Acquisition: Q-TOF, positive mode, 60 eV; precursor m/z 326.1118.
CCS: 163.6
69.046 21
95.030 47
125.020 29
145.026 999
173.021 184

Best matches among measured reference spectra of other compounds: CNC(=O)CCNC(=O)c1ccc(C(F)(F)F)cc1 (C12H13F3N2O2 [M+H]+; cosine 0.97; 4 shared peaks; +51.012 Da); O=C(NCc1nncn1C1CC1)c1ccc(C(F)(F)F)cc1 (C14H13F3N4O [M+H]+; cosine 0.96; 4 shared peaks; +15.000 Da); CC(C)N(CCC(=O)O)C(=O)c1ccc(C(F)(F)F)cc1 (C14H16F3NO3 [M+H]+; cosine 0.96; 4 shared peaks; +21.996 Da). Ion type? [M+H]+. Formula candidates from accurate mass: C11H20ClN3O6 (+1.4 ppm), C15H14F3N3O2 (+2.2 ppm), C7H18F3N5O4S (+4.2 ppm), C11H21FN3O3PS (+6.1 ppm), C11H21Cl2N5O2 (-8.3 ppm); 59 CHNOPSFCl formulas within 10 ppm. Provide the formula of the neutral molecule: C15H14F3N3O2. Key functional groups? amide, alcohol, benzene ring, pyrazole, trifluoromethyl. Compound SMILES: O=C(NC1CC(O)C1n1cccn1)c1ccccc1C(F)(F)F.
